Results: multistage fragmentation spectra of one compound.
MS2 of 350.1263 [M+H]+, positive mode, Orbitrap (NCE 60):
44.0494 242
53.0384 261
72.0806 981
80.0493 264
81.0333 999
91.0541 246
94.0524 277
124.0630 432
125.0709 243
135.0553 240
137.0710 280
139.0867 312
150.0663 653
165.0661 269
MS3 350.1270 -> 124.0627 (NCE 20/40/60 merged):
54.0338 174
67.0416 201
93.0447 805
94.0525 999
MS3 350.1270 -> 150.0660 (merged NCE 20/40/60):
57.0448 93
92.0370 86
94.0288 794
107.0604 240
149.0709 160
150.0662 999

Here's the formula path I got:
C17H21ClN3O3+ -(C10H13ClO2)-> C7H8N3O+
Which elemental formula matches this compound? C17H20ClN3O3
Compound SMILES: Cc1nnc(C23COCC2CN(CCOc2ccc(Cl)cc2)C3)o1
